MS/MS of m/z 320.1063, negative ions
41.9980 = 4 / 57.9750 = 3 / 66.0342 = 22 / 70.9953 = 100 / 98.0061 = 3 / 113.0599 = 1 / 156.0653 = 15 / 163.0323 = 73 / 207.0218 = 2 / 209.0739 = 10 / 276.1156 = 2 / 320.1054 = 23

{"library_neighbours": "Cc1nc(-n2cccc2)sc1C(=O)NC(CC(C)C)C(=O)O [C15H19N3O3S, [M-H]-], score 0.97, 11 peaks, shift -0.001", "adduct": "[M-H]-", "neutral_mass": "321.1147", "candidate_formulas": "C15H22ClF2NS (+1.9 ppm), C15H19N3O3S (-3.5 ppm), C13H13F2N7O (-4.3 ppm); 26 CHNOPSFCl formulas within 5 ppm", "formula": "C15H19N3O3S", "precursor_ion": "C15H18N3O3S-", "name": "EiM08-09946", "smiles": "CCC(C)C(NC(=O)c1sc(-n2cccc2)nc1C)C(=O)O", "instrument": "Orbitrap ID-X", "collision_energy": "merged NCE 20/30/60"}
